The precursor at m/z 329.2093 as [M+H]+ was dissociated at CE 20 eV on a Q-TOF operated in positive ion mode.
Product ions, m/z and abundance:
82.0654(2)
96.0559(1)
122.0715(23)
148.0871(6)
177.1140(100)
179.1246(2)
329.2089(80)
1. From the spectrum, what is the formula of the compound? C17H24N6O
2. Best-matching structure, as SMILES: Cn1nccc1C1OCCC1CN1CCN(c2cccnn2)CC1
